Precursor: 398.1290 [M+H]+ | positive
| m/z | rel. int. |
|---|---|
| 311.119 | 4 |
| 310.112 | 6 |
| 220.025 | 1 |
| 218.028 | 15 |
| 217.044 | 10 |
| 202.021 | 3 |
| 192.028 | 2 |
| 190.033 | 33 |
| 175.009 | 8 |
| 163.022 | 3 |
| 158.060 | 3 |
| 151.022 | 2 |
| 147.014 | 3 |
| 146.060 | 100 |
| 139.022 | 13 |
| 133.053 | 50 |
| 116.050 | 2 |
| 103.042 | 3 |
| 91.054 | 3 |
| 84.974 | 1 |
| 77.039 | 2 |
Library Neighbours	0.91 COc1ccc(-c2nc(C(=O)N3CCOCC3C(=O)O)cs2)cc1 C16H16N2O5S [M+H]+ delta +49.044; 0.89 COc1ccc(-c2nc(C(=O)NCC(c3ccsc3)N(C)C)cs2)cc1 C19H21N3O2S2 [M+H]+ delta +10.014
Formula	C19H19N5O3S
Fragments	310.112 C16H16N5S+, 218.028 C11H8NO2S+, 217.044 C11H9N2OS+, 190.033 C10H8NOS+
Name	4-[2-(4-methoxyphenyl)-1,3-thiazole-4-carbonyl]-1-(1-methyl-1H-pyrazol-4-yl)piperazin-2-one
Smiles	COc1ccc(-c2nc(C(=O)N3CCN(c4cnn(C)c4)C(=O)C3)cs2)cc1
Instrument	Bruker timsTOF Pro 2
Collision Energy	60 eV
Ccs	197.2
